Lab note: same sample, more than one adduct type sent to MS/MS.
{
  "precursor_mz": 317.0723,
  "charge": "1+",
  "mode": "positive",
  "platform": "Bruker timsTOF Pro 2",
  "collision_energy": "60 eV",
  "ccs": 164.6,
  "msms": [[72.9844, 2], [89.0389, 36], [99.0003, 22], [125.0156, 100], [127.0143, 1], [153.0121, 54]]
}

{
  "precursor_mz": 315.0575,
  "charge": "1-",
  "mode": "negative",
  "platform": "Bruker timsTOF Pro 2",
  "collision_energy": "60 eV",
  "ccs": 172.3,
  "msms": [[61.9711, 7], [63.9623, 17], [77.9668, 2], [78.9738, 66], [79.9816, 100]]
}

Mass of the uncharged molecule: 316.0650 from 317.0723 as [M+H]+, 316.0648 from 315.0575 as [M-H]-.
Give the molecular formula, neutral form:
C13H17ClN2O3S
Major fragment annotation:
from the [M+H]+ precursor, 125.0156 C7H6Cl+; 89.0389 C7H5+
Tentative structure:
Cc1ccc(C(=O)N2CCCC(S(N)(=O)=O)C2)c(Cl)c1
